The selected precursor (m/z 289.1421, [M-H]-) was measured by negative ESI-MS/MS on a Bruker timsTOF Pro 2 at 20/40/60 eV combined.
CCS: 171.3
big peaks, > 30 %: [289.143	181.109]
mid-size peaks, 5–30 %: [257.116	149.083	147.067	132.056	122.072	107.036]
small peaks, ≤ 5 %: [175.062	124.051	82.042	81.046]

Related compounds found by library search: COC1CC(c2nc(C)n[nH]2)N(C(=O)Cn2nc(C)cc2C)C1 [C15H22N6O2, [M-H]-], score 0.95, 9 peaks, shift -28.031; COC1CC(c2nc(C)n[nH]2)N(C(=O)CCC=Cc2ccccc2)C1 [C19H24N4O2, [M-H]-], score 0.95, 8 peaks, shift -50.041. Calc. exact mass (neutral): 290.1491. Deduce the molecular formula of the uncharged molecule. C13H18N6O2. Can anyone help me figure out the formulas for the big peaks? 181.109 C8H13N4O-; 149.083 C7H9N4-; 122.072 C6H8N3-. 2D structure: COC1CC(c2nc(C)n[nH]2)N(C(=O)c2cn[nH]c2C)C1.
